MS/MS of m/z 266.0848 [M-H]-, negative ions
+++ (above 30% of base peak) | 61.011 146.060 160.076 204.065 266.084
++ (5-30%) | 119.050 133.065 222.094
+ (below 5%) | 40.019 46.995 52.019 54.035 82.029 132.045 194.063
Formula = C13H17NO3S
Smiles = CCSCCC(NC(=O)c1ccccc1)C(=O)O
Instrument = Orbitrap ID-X, MSn scans merged into one pseudo-MS2
Collision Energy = merged NCE 20/30/40/60
